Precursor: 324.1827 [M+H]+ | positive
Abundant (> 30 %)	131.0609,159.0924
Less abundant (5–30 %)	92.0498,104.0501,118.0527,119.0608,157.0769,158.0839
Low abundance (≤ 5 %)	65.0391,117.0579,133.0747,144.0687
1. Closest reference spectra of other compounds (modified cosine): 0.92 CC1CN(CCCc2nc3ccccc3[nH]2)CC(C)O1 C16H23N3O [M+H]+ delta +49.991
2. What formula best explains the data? C18H21N5O
3. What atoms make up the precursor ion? C18H22N5O+
4. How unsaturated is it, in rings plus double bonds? 11
5. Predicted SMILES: CCNC(=O)c1ccc(NCCCc2nc3ccccc3[nH]2)nc1
6. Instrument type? Bruker timsTOF Pro 2
7. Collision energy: 60 eV
8. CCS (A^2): 183.3
